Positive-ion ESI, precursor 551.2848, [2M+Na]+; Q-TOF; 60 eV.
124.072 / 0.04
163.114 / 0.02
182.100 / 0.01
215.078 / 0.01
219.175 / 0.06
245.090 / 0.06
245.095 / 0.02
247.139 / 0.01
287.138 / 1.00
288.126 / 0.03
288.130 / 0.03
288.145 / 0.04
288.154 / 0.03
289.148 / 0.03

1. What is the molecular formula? C14H20N2O3
2. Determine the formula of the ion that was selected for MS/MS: C28H40N4NaO6+
3. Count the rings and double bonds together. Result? 6
4. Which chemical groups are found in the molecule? amide; alcohol; pyridine
5. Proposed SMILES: CC(C)Oc1cccnc1C(=O)N1CC(C)(CO)C1
6. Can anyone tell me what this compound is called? {3-methyl-1-[3-(propan-2-yloxy)pyridine-2-carbonyl]azetidin-3-yl}methanol
